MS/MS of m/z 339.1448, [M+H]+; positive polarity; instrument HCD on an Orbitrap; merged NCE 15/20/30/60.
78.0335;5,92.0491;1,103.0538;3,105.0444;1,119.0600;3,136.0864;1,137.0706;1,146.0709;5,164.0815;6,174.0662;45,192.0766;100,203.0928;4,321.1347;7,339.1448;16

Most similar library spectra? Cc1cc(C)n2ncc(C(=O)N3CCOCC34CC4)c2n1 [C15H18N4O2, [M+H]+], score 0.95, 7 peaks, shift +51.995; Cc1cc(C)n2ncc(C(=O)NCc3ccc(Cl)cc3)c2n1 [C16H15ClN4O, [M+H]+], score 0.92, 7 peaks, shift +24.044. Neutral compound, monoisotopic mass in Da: 338.1379. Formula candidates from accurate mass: C18H26O2S2 (+0.3 ppm), C14H23FO8 (-0.5 ppm), C18H18N4O3 (-1.1 ppm), C11H23F4N2O3P (-2.1 ppm), C11H23FN6OS2 (+4.9 ppm); 28 CHNOPSFCl formulas within 5 ppm. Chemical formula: C18H18N4O3. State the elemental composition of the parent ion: C18H19N4O3+. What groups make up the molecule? carboxylic acid, amide, benzene ring, pyrazole, pyrimidine. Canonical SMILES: Cc1cc(C)n2ncc(C(=O)NCC(C(=O)O)c3ccccc3)c2n1.
